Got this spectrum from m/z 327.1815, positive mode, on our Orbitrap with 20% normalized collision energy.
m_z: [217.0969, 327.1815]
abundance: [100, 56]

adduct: [M+H]+
formula: C18H22N4O2
rdbe: 10
smiles: Cc1cccc(-c2nc(C(=O)N3CC(=O)N(C)C(C)C3)c(C)[nH]2)c1
